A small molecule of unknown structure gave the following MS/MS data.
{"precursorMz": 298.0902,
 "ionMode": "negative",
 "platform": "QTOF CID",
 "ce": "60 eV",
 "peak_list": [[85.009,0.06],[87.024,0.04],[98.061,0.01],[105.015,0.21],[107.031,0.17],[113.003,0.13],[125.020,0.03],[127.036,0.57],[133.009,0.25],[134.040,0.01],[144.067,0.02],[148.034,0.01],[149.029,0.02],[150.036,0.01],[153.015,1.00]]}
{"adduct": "[M-H]-", "neutral_mass": "299.0969", "formula": "C14H15F2NO4", "smiles": "O=C(O)CC1CN(C(=O)Cc2cccc(F)c2F)CCO1"}
